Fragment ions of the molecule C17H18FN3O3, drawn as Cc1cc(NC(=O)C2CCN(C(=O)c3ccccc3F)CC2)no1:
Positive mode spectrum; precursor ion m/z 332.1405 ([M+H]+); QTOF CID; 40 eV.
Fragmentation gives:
S (> 30 %): [123.0244]
M (5–30 %): [95.0294]
W (≤ 5 %): [206.0982 99.0554]
Ion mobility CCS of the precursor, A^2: 175.1
